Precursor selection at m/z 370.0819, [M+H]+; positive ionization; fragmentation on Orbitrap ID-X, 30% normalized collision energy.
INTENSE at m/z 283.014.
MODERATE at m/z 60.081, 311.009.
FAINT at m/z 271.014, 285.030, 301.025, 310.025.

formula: C16H14F3N3O2S
smiles: CCCNC(=O)CSc1nc(-c2ccco2)cc(C(F)(F)F)c1C#N
